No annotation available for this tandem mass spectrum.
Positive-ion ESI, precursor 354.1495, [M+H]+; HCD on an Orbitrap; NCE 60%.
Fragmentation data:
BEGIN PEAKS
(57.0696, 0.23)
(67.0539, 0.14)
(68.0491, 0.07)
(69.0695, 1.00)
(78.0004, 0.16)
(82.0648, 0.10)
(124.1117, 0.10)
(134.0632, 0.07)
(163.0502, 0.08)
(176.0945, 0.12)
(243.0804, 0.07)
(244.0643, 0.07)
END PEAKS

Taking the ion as [M+H]+, the neutral mass is 354.1495 - 1.0073 = 353.1422 Da.
Formula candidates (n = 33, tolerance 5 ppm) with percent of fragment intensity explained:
C13H24FN3O5S +0.4 ppm, 91%
C14H28NO5PS -1.0 ppm, 91%
C14H20FN7OS -3.4 ppm, 96%
C16H23N3O4S +3.7 ppm, 100%
C16H23N3O4S explains m/z 163.0502 as C8H7N2O2+, a fragment for which C14H20FN7OS has no subformula.
Most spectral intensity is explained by C16H23N3O4S; it sits at +3.7 ppm with RDBE 7.
Going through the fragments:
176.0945 C10H12N2O+, loss of C6H12NO3S
163.0502 C8H7N2O2+, loss of C8H17NO2S
134.0632 C5H12NOS+, loss of C11H12N2O3
78.0004 CH4NOS+, loss of C15H20N2O3
69.0695 C5H9+, loss of C11H15N3O4S
68.0491 C4H6N+, loss of C12H18N2O4S
67.0539 C5H7+, loss of C11H17N3O4S
57.0696 C4H9+, loss of C12H15N3O4S; butyl cation
Cleavage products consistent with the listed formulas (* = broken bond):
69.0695 *C1CCCC1
67.0539 *C1CCCC1
57.0696 *CCCC
The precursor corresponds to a C16H23N3O4S species with structure N(C)(CCCC)S(=O)(=O)c1cc(-c2nnc(C3CCCC3)o2)co1.
